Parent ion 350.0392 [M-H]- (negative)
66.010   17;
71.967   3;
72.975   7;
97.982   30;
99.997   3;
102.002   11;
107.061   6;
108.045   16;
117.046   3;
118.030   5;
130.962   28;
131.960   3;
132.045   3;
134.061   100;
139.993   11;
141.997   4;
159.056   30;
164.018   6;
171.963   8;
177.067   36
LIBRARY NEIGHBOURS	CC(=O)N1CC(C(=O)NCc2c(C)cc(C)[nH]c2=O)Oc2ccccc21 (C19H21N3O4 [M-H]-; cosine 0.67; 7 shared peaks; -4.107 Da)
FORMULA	C13H13N5O3S2
SMILES	NC(=O)C1CN(C(=O)CSc2nnc(N)s2)c2ccccc2O1
INSTRUMENT	Bruker timsTOF Pro 2
COLLISION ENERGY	40 eV
CCS	172.2
